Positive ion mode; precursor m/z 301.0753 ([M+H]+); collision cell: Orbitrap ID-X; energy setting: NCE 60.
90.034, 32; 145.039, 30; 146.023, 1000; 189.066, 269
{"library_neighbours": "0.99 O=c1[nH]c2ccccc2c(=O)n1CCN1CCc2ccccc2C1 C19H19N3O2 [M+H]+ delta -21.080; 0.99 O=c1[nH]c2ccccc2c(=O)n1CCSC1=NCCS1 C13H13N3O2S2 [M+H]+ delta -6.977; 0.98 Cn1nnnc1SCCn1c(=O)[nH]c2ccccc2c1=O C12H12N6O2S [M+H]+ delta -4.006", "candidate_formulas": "C14H12N4O2S (-0.2 ppm), C9H12F4N4OS (+4.1 ppm), C13H16O6S (+4.2 ppm); 27 CHNOPSFCl formulas within 5 ppm", "formula": "C14H12N4O2S", "smiles": "O=c1[nH]c2ccccc2c(=O)n1CCSc1ncccn1", "name": "3-[2-(2-pyrimidinylsulfanyl)ethyl]-2,4(1H,3H)-quinazolinedione"}
